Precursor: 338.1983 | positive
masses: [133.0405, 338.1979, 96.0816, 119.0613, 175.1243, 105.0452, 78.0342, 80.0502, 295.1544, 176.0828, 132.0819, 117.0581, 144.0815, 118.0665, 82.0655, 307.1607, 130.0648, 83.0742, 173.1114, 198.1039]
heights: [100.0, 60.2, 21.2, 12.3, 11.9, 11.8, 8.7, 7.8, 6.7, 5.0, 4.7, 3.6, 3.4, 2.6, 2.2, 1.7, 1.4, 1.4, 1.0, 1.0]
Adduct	[M+H]+
Formula	C19H23N5O
Smiles	CN(CC1CCN(C)C1c1cccnc1)C(=O)c1cc(C#N)cn1C
Instrument	Bruker timsTOF Pro 2
Collision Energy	20/40/60 eV combined
Ccs	187.5
